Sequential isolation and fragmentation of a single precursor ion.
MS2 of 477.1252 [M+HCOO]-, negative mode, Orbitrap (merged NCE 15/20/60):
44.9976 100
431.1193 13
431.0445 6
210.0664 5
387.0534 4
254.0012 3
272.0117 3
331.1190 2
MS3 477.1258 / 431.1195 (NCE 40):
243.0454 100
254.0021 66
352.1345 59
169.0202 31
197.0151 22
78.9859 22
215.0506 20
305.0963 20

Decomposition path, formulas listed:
C23H26ClN2O5S-, minus CH2O2 gives C22H24ClN2O3S-
Top-ranked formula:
C22H25ClN2O3S
Structure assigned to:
N-bicyclo[2.2.1]hept-2-yl-4-[(2-chlorobenzyl)(methylsulfonyl)amino]benzamide
Write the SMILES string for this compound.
CS(=O)(=O)N(Cc1ccccc1Cl)c1ccc(C(=O)NC2CC3CCC2C3)cc1
